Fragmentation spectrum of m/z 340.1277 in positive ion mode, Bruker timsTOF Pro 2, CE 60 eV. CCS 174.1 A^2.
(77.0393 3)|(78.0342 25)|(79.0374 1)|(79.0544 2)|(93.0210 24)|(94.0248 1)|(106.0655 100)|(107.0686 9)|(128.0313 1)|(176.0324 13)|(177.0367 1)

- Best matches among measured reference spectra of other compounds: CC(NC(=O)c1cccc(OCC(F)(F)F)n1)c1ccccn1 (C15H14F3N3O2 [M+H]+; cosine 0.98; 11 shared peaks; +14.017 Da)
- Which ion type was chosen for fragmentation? [M+H]+
- Anyone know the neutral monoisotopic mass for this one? 339.1195
- Which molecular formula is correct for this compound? C16H16F3N3O2
- Top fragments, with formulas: 176.0324 C7H5F3NO+, 106.0655 C7H8N+, 93.0210 C5H3NO+, 78.0342 C5H4N+
- Resolved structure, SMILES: C(=O)(c1cccc(OCC(F)(F)F)n1)N(C)CCc1ccccn1
